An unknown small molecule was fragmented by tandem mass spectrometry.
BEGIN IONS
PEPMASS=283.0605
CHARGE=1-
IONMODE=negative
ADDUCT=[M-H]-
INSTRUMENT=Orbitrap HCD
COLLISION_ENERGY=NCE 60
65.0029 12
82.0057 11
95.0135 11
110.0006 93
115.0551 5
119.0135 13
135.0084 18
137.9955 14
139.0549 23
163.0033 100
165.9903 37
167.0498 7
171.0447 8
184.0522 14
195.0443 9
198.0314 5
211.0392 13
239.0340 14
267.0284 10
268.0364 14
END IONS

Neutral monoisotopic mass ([M-H]-): 283.0605 + 1.0073 = 284.0678 Da
Got 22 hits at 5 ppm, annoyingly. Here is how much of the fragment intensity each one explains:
C14H14F2O2S -1.7 ppm, 98%
C16H12O5 -2.5 ppm, 100%
C7H14FN4O5P -2.8 ppm, 92%
Since C16H12O5 explains more fragment intensity than any rival, it was chosen (-2.5 ppm, RDBE 11).
Main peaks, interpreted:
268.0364 C15H8O5-, loss of a methyl radical (CH3)
267.0284 C15H7O5-, loss of CH4
239.0340 C14H7O4-, loss of C2H4O
163.0033 C8H3O4-, loss of C8H8O
Portions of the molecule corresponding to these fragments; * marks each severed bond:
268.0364 *Oc1c(O)cc(O)c2c(=O)cc(-c3ccccc3)oc12
267.0284 *Oc1c(O)cc(O)c2c(=O)cc(-c3ccccc3)oc12
Result: Wogonin | C16H12O5 | COc1c(O)cc(O)c2c(=O)cc(-c3ccccc3)oc12
Classify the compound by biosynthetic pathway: Shikimates and Phenylpropanoids; Flavonoids
What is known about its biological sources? Scutellaria baicalensis, Scutellaria indica, Scutellaria altissima, Scutellaria viscidula and 27 more
